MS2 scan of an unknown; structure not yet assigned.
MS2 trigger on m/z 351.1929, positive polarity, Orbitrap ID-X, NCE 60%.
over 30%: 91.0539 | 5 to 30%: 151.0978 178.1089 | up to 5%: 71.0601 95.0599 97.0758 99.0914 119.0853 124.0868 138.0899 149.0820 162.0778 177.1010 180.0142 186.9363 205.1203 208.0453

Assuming [M+H]+, what neutral mass results? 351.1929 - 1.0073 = 350.1856 Da.
Elemental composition C19H22N6O (+0.3 ppm, RDBE 12), picked from 23 formulas within 5 ppm.
Main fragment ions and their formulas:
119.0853 C9H11+, loss of C10H12N6O
91.0539 C7H7+, loss of C12H16N6O; benzyl/tropylium
Product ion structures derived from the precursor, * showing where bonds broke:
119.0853 *C(CC)c1ccccc1
91.0539 *C(*)c1ccccc1
Name: N-{1-[5-(dimethylamino)pyrimidin-2-yl]-1H-pyrazol-4-yl}-2-phenylbutanamide; Formula: C19H22N6O; SMILES: c1nc(-n2cc(NC(=O)C(CC)c3ccccc3)cn2)ncc1N(C)C
